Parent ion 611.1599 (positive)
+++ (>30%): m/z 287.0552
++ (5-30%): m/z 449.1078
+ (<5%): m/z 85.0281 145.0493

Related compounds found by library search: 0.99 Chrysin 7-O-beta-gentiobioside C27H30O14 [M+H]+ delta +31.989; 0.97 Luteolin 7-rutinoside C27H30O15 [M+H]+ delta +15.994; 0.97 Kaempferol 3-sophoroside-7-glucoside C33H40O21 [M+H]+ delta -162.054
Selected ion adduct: [M+H]+
Elemental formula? C27H30O16
What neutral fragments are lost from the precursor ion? C6H10O5 (an anhydrohexose) to 449.1078
Can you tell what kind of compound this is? Phenylpropanoids and polyketides > Flavonoids
Where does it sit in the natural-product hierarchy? Shikimates and Phenylpropanoids / Flavonoids
Which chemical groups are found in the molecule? phenol; alcohol; glycoside; benzene ring
Molecular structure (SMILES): o1c(-c2ccc(O)cc2)c(OC2OC(CO)C(O)C(O)C2O)c(=O)c2c(O)cc(OC3OC(CO)C(O)C(O)C3O)cc12
Which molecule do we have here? Kaempferol 3,7-diglucoside
Which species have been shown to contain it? Vicia faba, Trigonella foenum-graecum, Wisteria floribunda, Vicia sepium, among others
Which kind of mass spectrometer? Orbitrap ID-X
Collision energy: 20% (normalized)
